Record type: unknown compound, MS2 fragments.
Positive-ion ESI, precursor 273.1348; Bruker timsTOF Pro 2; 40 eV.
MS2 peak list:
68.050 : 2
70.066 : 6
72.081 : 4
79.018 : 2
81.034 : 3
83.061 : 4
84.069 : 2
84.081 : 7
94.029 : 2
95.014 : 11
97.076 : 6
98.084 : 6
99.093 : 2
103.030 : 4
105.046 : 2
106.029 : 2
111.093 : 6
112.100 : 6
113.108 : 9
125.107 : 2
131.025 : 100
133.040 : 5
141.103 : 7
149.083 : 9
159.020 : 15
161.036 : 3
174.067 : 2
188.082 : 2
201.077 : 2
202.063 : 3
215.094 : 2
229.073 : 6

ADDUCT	[M+H]+
FORMULA	C14H16N4O2
SMILES	C1CN(c2oc(-c3ccco3)nc2C#N)CCN1CC
